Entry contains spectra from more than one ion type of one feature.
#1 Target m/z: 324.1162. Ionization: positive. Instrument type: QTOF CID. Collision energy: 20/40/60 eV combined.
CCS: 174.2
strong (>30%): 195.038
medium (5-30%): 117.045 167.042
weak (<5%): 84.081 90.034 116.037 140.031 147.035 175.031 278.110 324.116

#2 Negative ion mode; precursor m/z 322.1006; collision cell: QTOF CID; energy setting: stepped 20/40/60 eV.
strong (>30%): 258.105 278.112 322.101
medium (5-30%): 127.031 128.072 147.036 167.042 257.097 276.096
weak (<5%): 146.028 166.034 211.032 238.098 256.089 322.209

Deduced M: 323.1089 from 324.1162 as [M+H]+; 323.1079 from 322.1006 as [M-H]-.
Suggest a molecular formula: C15H15F2N3O3
Dominant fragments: from the [M+H]+ precursor, 195.038 C9H5F2N2O+, 175.031 C9H4FN2O+, 167.042 C8H5F2N2+, 117.045 C7H5N2+, 84.081 C5H10N+
Any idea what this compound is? 1-[2-(difluoromethyl)-1H-1,3-benzodiazole-5-carbonyl]piperidine-2-carboxylic acid
Structure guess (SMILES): O=C(O)C1CCCCN1C(=O)c1ccc2[nH]c(C(F)F)nc2c1
